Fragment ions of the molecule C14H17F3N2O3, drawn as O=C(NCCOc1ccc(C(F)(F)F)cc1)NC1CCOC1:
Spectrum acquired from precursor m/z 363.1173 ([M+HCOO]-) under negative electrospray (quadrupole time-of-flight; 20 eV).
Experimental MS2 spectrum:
161.022=100% "C7H4F3O-"
204.064=12% "C9H9F3NO-"
363.117=12%
317.112=2% "C14H16F3N2O3-"
CCS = 185.2
